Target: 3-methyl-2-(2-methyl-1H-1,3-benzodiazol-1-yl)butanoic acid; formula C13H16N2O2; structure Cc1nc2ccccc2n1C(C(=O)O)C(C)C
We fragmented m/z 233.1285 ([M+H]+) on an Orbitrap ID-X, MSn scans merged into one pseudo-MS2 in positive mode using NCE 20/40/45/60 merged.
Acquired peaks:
major [30-100%]: [65.0385,92.0494,133.0759,233.1283]
minor [0-5%]: [59.0488]
